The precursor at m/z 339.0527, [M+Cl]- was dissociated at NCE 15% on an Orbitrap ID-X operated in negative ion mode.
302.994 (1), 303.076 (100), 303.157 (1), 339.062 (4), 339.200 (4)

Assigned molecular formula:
C13H12F4N2O2
Elemental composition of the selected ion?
C13H12ClF4N2O2-
Annotated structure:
O=C1CCCC(C(=O)Nc2ccc(F)c(C(F)(F)F)c2)N1
